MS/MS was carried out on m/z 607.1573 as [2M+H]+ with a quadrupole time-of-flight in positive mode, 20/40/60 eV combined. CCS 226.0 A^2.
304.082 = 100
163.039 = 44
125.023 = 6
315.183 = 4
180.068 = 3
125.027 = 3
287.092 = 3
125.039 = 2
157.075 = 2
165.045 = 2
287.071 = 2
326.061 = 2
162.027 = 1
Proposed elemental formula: C15H13NO6. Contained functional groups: carboxylic acid, amide, benzene ring, furan. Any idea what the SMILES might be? O=C(O)c1ccc(CNC(=O)c2cccc3c2OCCO3)o1. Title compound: 5-{[(2,3-dihydro-1,4-benzodioxin-5-yl)formamido]methyl}furan-2-carboxylic acid.
